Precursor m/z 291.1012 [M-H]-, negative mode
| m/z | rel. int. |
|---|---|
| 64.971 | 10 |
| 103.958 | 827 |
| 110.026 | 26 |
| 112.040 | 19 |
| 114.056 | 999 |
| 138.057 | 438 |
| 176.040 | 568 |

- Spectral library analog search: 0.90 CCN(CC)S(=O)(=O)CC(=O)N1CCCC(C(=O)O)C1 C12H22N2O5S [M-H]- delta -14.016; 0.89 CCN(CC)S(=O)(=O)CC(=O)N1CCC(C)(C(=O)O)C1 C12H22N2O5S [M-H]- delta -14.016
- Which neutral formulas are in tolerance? C11H20N2O5S (-2.8 ppm), C17H15F3O (+3.3 ppm), C13H22FO2PS (+7.7 ppm), C12H18F2N2O2S (+9.5 ppm), C8H19ClF2N4O3 (-9.9 ppm); 39 CHNOPSFCl formulas within 10 ppm
- Elemental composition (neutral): C11H20N2O5S
- Output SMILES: C(C(=O)N1CCCC1C(=O)O)S(=O)(=O)N(CC)CC
- Instrument: Bruker timsTOF Pro 2
- Collision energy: 40 eV
- CCS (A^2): 164.3
